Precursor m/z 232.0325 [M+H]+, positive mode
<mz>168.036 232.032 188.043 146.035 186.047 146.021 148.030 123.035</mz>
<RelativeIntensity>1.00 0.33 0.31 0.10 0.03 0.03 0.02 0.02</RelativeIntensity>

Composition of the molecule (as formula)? C8H4F3N3O2. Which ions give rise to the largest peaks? 188.043 C7H5F3N3+; 168.036 C7H4F2N3+; 146.035 C7H4N3O+. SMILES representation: O=C(O)c1nnc2c(C(F)(F)F)cccn12. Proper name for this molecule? 8-(trifluoromethyl)-[1,2,4]triazolo[4,3-a]pyridine-3-carboxylic acid. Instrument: Orbitrap ID-X. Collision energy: 30% (normalized).
